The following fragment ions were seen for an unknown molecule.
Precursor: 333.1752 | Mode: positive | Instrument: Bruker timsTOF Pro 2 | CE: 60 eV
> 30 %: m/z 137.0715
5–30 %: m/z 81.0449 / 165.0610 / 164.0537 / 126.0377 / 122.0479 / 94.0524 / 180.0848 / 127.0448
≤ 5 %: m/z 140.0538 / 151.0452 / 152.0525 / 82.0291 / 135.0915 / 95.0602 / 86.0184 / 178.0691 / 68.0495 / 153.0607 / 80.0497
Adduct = [M+H]+
Formula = C17H24N4OS
Smiles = CCc1cc(C(=O)N2CCCC(c3nc(C)c(C)s3)C2)n(C)n1
